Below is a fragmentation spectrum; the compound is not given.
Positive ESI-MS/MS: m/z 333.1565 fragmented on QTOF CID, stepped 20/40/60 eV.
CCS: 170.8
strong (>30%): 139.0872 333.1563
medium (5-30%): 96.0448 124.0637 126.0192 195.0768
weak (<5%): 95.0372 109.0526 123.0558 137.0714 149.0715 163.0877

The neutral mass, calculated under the [M+H]+ assumption, is 333.1565 - 1.0073 = 332.1492 Da.
Candidates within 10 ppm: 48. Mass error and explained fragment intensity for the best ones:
C13H21FN4O5 -1.1 ppm, 99%
C16H20N4O4 +2.3 ppm, 99%
C14H25N2O5P -2.7 ppm, 99%
C10H21N8O3P +5.4 ppm, 100%
C13H24N4O4S -7.8 ppm, 99%
Fragment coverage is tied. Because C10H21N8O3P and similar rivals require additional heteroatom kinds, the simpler C16H20N4O4 is chosen (+2.3 ppm; RDBE 9).
Fragment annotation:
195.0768 C9H11N2O3+, loss of C7H10N2O
139.0872 C7H11N2O+, loss of C9H10N2O3
137.0714 C7H9N2O+, loss of C9H12N2O3
126.0192 C5H4NO3+, loss of C11H17N3O
124.0637 C6H8N2O+, loss of C10H13N2O3
123.0558 C6H7N2O+, loss of C10H14N2O3
96.0448 C5H6NO+, loss of C11H15N3O3
Bond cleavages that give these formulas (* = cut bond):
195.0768 *C1CCN(C(=O)c2cc(OC)no2)C1
139.0872 *Oc1cccnc1N(C)C
137.0714 *Oc1cccnc1N(C)C
126.0192 *C(=O)c1cc(OC)no1
Spectrum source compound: COc1cc(C(=O)N2CCC(Oc3cccnc3N(C)C)C2)on1, C16H20N4O4.
